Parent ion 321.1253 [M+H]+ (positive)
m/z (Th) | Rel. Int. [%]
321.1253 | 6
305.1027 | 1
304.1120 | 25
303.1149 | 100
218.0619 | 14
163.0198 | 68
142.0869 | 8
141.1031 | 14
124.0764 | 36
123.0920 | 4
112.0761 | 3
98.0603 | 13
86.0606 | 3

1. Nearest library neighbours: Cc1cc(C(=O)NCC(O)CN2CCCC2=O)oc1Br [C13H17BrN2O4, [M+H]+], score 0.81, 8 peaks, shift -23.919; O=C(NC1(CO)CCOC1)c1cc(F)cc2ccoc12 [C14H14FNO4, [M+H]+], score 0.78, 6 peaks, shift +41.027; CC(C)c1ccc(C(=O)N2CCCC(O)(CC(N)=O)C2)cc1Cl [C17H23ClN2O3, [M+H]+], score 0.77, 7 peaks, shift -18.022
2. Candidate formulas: C16H17FN2O4 (+2.5 ppm), C19H16F4 (-2.5 ppm), C13H24ClF3OS (-2.6 ppm), C10H19F3N2O6 (-4.7 ppm); 57 CHNOPSFCl formulas within 10 ppm
3. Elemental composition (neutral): C16H17FN2O4
4. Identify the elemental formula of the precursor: C16H18FN2O4+
5. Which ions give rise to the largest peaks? 303.1149 C16H16FN2O3+; 163.0198 C9H4FO2+; 141.1031 C7H13N2O+
6. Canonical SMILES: O=C(NCC(O)CN1CCCC1=O)c1ccc(F)c2occc12
7. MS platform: Bruker timsTOF Pro 2
8. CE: 20 eV
9. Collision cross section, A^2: 172.8
